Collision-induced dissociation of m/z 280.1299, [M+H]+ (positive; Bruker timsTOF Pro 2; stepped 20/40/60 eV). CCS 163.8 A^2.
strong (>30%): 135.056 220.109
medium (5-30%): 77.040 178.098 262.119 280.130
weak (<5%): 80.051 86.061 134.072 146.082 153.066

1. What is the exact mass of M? 279.1219
2. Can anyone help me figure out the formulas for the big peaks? 262.119 C13H16N3O3+; 220.109 C11H14N3O2+; 178.098 C9H12N3O+; 135.056 C7H7N2O+; 77.040 C6H5+
3. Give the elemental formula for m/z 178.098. C9H12N3O+
4. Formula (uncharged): C13H17N3O4
5. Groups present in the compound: carboxylic acid; amide; morpholine; pyrazole
6. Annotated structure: n1[nH]c(C2CC2)cc1C(=O)N1CCOCC1CC(=O)O
